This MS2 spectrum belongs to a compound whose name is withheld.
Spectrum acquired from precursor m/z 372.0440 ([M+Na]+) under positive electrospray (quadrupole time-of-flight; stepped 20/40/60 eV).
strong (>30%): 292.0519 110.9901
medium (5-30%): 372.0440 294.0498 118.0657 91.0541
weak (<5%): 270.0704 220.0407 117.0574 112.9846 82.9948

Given [M+Na]+, one obtains M = 372.0440 - 22.9892 = 349.0548 Da.
Taking C15H15N3O3S2 from the 107 candidates at 10 ppm (-2.0 ppm error, RDBE 10).
Diagnostic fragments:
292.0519 C14H11N3NaOS+, loss of CH4O2S
270.0704 C14H12N3OS+, loss of CH3NaO2S
220.0407 C9H11NNaO2S+, loss of C6H4N2OS
118.0657 C8H8N+, loss of C7H7N2NaO3S2
91.0541 C7H7+, loss of C8H8N3NaO3S2; benzyl/tropylium
The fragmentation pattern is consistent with CS(=O)(=O)Cc1ccccc1NCc1noc(-c2cccs2)n1, formula C15H15N3O3S2.
